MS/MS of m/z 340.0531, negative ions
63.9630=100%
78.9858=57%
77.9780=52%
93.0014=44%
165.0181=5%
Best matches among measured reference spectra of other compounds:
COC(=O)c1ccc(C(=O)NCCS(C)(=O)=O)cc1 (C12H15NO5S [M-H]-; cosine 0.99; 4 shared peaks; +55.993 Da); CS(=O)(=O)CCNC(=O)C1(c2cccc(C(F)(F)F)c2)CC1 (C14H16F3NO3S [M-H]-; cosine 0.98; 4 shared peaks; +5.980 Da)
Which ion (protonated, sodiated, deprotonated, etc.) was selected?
[M-H]-
Which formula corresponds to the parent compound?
C14H16ClN3O3S
Precursor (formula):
C14H15ClN3O3S-
Proposed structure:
O=S(C)(=O)CCNC(=O)c1cn(-c2ccc(Cl)cc2)nc1C
Instrument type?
Bruker timsTOF Pro 2
Collision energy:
60 eV
CCS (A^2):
183.3
